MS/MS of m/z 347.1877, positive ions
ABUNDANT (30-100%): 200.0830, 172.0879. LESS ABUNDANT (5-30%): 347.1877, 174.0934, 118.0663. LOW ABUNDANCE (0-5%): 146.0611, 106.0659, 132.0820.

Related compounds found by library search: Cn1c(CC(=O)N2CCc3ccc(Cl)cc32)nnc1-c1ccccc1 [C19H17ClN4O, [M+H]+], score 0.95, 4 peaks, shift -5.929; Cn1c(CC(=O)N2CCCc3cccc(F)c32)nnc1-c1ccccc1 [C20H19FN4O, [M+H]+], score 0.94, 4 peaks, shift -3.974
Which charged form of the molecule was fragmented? [M+H]+
Possible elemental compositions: C9H25F2N8O2P (-0.6 ppm), C10H25ClF2N8O (-1.1 ppm), C21H22N4O (+3.1 ppm); 43 CHNOPSFCl formulas within 10 ppm
Formula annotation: C21H22N4O
Fragment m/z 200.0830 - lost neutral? C10H13N
Functional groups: amide; benzene ring
State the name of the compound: 1-(4-methyl-1,2,3,4-tetrahydroquinolin-1-yl)-2-(4-methyl-5-phenyl-4H-1,2,4-triazol-3-yl)ethan-1-one
Structure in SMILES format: CC1CCN(C(=O)Cc2nnc(-c3ccccc3)n2C)c2ccccc21
Instrument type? Bruker timsTOF Pro 2
Collision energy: 40 eV
Collision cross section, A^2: 189.0
